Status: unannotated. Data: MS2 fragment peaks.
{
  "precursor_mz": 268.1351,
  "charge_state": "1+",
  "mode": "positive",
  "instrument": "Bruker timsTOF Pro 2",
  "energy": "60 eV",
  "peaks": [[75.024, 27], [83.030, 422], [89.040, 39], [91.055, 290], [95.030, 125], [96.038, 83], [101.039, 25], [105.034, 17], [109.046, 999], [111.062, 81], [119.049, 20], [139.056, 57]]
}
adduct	[M+H]+
formula	C14H18FNO3
groups	amide; benzene ring; aryl fluoride
smiles	Cc1ccc(F)c(OCC(=O)NCC2CCCO2)c1
